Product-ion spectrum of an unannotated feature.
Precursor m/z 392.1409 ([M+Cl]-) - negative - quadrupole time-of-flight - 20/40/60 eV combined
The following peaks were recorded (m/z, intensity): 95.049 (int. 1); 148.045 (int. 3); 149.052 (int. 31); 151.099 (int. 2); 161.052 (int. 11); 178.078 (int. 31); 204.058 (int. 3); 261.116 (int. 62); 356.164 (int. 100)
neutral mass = 357.1713
precursor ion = C17H20ClFN7O-
fragments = 356.164 C17H19FN7O-, 261.116 C13H14FN4O-, 149.052 C8H6FN2-
neutral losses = ClH (hydrogen chloride) to 356.164
formula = C17H20FN7O
rdbe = 11
groups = amide; tertiary amine; benzene ring; imidazole; aryl fluoride
smiles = Cc1nnc2n1CC(C(=O)NCCc1nc3cc(F)ccc3[nH]1)N(C)C2
